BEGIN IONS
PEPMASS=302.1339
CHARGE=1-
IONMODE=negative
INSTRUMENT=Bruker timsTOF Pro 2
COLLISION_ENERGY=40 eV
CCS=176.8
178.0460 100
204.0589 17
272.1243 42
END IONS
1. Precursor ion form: [M-H]-
2. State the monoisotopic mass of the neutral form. 303.1405
3. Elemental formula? C16H21N3OS
4. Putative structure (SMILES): Cc1sc2ncnc(NC3CCC4(CC3)COC4)c2c1C
